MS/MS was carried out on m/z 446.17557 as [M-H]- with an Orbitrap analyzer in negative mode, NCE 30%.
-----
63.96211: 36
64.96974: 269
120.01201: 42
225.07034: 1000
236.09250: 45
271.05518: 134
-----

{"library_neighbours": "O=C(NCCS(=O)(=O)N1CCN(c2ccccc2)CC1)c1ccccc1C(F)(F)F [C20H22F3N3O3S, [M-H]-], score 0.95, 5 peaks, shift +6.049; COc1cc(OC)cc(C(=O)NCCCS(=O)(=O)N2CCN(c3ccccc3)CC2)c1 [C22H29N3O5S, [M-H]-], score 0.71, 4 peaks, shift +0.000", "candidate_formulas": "C22H29N3O5S (+0.1 ppm), C20H31FNO7P (+1.4 ppm), C14H29Cl2F2N9O (-2.6 ppm), C13H29N5O12 (+3.5 ppm); 81 CHNOPSFCl formulas within 5 ppm", "formula": "C22H29N3O5S", "fragments": "225.07034 C10H13N2O2S-, 120.01201 C3H6NO2S-, 64.96974 HO2S-, 63.96211 O2S-", "smiles": "COc1ccc(CC(=O)NCCS(=O)(=O)N2CCN(c3ccccc3)CC2)cc1OC"}
